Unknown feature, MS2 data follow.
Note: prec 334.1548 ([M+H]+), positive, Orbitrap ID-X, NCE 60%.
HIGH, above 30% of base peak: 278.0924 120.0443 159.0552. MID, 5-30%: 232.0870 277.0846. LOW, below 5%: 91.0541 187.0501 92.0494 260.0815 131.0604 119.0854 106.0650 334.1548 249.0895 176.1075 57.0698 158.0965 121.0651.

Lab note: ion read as [M+H]+, so M = 334.1548 - 1.0073 = 333.1475 Da.
Searched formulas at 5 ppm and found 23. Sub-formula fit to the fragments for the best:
C10H17F2N9O2 +0.6 ppm, 80%
C20H19N3O2 -0.6 ppm, 99%
C11H21FN7O2P -0.9 ppm, 81%
C12H21ClFN7O -1.5 ppm, 79%
C13H16FN9O +4.0 ppm, 55%
C20H19N3O2 explains the most fragment signal, so it is taken as the formula (-0.6 ppm, 13 rings plus double bonds).
Fragment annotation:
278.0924 C16H12N3O2+, loss of butene (C4H8)
277.0846 C16H11N3O2+, loss of C4H9
260.0815 C16H10N3O+, loss of C4H10O
232.0870 C15H10N3+, loss of C5H10O2
Annotated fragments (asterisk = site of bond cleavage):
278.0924 *n1c(=O)c(-c2nc3ccccc3[nH]2)c(O)c2ccccc21
277.0846 *n1c(=O)c(-c2nc3ccccc3[nH]2)c(O)c2ccccc21
260.0815 *c1c(-c2nc3ccccc3[nH]2)c(=O)n(*)c2ccccc12
This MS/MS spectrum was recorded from Oc1c(-c2nc3ccccc3[nH]2)c(=O)n(CCCC)c2ccccc12, which has the formula C20H19N3O2.
